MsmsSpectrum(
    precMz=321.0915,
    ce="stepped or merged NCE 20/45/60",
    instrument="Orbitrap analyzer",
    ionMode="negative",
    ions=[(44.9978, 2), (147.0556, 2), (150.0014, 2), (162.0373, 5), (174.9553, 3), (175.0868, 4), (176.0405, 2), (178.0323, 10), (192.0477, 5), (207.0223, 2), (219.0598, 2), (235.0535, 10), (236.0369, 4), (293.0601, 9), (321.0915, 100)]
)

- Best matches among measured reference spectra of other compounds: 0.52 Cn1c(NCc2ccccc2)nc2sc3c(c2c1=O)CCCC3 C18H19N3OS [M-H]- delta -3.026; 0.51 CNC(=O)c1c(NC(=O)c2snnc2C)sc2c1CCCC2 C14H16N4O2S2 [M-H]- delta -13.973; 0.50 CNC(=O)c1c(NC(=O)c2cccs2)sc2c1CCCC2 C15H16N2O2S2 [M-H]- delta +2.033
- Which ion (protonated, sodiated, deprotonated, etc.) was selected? [M-H]-
- Deduce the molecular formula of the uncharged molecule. C15H18N2O4S
- Peak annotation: 293.0601 C13H13N2O4S-, 235.0535 C11H11N2O2S-, 192.0477 C10H10NOS-, 178.0323 C9H8NOS-, 162.0373 C9H8NS-
- Which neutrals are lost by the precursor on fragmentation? C2H4 (ethylene) to 293.0601
- Top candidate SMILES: CNC(=O)c1c(NC(=O)C2=COCCO2)sc2c1CCCC2
